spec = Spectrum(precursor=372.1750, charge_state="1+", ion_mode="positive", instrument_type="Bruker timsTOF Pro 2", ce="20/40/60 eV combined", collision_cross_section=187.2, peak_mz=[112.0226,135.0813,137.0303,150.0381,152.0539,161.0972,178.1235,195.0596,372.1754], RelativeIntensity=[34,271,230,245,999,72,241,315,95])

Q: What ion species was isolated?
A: [M+H]+
Q: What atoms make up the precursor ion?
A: C20H26N3O2S+
Q: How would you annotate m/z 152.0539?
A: C8H10NS+
Q: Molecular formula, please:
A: C20H25N3O2S
Q: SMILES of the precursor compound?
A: COc1ccc2c(c1)CCCN(C(=O)NC(c1nc(C)cs1)C1CC1)C2
